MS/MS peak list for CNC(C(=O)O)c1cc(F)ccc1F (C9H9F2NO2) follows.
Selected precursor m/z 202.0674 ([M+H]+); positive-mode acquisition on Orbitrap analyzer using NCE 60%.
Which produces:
dominant | 42.034, 113.040, 115.035
intermediate | 75.023, 95.029, 109.045, 156.062
